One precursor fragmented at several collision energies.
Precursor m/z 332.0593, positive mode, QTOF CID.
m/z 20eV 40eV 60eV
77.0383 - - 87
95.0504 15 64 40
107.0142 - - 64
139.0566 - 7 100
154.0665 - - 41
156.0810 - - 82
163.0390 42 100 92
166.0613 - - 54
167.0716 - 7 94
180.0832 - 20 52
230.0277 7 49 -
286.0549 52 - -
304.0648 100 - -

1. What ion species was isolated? [M+H-H2O]+
2. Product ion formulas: 304.0648 C15H14NO4S+, 286.0549 C15H12NO3S+, 230.0277 C12H8NO2S+, 107.0142 C6H3O2+, 95.0504 C6H7O+, 77.0383 C6H5+
3. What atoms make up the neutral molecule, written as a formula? C16H15NO6S
4. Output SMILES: O=C(O)Cc1cccc(NS(=O)(=O)c2cccc3c2OCCO3)c1
